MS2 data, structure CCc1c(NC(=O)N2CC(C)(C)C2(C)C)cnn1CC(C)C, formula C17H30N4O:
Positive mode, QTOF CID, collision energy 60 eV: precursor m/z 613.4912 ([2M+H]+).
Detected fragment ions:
194.1298 (100, C10H16N3O+), 307.2507 (31, C17H31N4O+), 138.0668 (12, C6H8N3O+), 223.1570 (11, C11H19N4O+), 167.0942 (2, C7H11N4O+)
CCS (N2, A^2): 261.3
